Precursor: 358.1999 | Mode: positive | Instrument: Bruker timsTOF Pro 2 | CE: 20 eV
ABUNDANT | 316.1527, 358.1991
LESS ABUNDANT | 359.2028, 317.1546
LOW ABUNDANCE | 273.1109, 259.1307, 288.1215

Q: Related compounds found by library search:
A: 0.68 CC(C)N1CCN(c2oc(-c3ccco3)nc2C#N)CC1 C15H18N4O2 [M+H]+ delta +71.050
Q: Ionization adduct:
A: [M+H]+
Q: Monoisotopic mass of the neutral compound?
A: 357.1913
Q: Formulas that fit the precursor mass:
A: C12H26F3N7S (+1.0 ppm), C17H23N7O2 (+3.6 ppm), C14H33ClN3O3P (-6.1 ppm); 42 CHNOPSFCl formulas within 10 ppm
Q: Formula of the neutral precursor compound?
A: C17H23N7O2
Q: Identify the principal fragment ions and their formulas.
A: 316.1527 C14H18N7O2+
Q: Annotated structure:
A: CC(C)n1cnnc1C1CCN(c2c(C#N)c(=O)n(C)c(=O)n2C)CC1
